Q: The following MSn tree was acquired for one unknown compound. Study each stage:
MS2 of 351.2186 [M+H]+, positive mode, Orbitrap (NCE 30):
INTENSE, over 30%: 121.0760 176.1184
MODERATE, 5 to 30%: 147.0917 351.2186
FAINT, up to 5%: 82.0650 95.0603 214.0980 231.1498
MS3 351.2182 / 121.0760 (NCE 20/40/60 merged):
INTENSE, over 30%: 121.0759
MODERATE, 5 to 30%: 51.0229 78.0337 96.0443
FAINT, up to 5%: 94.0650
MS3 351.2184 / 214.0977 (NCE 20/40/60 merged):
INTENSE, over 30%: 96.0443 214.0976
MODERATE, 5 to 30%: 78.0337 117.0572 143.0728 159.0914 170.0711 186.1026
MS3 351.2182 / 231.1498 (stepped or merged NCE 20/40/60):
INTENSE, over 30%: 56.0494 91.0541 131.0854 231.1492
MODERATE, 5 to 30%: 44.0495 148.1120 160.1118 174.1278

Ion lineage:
C21H27N4O+, minus C14H18N2O gives C7H9N2+
C21H27N4O+, minus C9H15N gives C12H12N3O+
C21H27N4O+, minus C7H8N2 gives C14H19N2O+
Question: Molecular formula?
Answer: C21H26N4O
Question: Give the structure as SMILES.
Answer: O=C(CN1CCN(c2ccccn2)CC1)N1CC(Cc2ccccc2)C1
